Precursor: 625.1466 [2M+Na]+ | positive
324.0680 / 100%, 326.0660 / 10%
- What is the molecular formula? C13H16FNO4S
- Which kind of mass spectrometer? Bruker timsTOF Pro 2
- Collision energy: stepped 20/40/60 eV
- CCS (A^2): 240.3
